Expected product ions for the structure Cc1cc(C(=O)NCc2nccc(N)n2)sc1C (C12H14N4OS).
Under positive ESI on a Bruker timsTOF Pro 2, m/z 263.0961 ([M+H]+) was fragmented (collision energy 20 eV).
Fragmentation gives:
139.0221[1.000] [C7H7OS+], 151.0620[0.058] [C6H7N4O+], 245.0862[0.169] [C12H13N4S+], 263.0971[0.247] [C12H15N4OS+]
Collision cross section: 163.2
